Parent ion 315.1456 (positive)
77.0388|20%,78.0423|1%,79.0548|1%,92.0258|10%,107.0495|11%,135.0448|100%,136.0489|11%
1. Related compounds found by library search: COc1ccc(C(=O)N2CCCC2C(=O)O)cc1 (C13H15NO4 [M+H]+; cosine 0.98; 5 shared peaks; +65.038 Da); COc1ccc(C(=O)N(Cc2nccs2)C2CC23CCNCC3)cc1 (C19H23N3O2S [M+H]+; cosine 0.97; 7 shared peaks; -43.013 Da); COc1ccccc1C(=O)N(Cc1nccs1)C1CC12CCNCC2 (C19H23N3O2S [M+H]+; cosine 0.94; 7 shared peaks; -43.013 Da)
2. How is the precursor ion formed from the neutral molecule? [M+H]+
3. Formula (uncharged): C16H18N4O3
4. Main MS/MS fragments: 135.0448 C8H7O2+, 107.0495 C7H7O+, 77.0388 C6H5+
5. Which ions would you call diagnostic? 135.0448 = methylenedioxybenzyl or methoxybenzoyl; 77.0388 = phenyl
6. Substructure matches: amide; methoxy; benzene ring; pyrimidine
7. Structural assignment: COc1ccc(C(=O)NCCNC(=O)c2cncnc2C)cc1
8. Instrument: Bruker timsTOF Pro 2
9. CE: 20/40/60 eV combined
10. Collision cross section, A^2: 179.1
